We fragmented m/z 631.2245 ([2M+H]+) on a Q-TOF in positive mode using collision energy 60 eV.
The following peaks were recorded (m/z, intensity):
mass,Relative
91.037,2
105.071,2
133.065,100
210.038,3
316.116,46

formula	C15H16F3NO3
smiles	FC(F)(F)C1(C(=O)O)CCN(C(=O)c2ccccc2CC)C1
